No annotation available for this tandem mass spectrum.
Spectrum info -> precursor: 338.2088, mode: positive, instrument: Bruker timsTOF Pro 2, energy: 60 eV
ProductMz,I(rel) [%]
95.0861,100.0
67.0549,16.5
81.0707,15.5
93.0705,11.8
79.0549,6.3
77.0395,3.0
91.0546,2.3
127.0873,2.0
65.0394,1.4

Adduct [M+H]+ -> M = 338.2088 - 1.0073 = 337.2015 Da
Mass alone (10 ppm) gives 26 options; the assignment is C17H27N3O4, error +4.1 ppm, RDBE 6.
The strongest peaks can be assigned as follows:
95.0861 C7H11+, loss of C10H17N3O4
93.0705 C7H9+, loss of C10H19N3O4
81.0707 C6H9+, loss of C11H19N3O4
79.0549 C6H7+, loss of C11H21N3O4
67.0549 C5H7+, loss of C12H21N3O4
Matched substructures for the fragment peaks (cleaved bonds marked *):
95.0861 *CC1CCC(*)CC1
93.0705 *CC1CCC(*)CC1
81.0707 *C1CCC(*)CC1
79.0549 *C1CCC(*)CC1
Final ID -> CC(NC(=O)CC1CCC(C(=O)O)CC1)c1nc(C(C)(C)C)no1 | C17H27N3O4
